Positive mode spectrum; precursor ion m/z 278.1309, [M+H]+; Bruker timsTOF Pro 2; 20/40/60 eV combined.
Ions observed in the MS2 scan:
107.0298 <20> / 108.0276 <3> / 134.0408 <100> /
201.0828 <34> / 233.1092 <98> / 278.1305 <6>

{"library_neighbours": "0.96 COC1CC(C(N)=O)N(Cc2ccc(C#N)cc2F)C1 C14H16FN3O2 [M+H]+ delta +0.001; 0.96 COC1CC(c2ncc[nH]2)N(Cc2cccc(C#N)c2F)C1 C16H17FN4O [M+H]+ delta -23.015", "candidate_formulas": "C14H16FN3O2 (+3.5 ppm), C7H13F2N9O (+9.1 ppm), C9H19N5O3S (+10.0 ppm); 19 CHNOPSFCl formulas within 10 ppm", "formula": "C14H16FN3O2", "fragments": "233.1092 C13H14FN2O+; 201.0828 C12H10FN2+; 134.0408 C8H5FN+", "groups": "amide; methoxy; tertiary amine; nitrile; benzene ring; pyrrolidine; aryl fluoride", "smiles": "COC1CC(C(N)=O)N(Cc2cc(C#N)ccc2F)C1"}
